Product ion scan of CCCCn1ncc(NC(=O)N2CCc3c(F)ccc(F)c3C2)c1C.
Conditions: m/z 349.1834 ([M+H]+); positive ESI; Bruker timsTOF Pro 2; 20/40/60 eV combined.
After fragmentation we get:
peak 81.0459 3
peak 124.0516 45 [C5H6N3O+]
peak 170.0785 10 [C9H10F2N+]
peak 180.1143 100 [C9H14N3O+]
peak 349.1839 70 [C18H23F2N4O+]
Ion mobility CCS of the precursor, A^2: 190.1
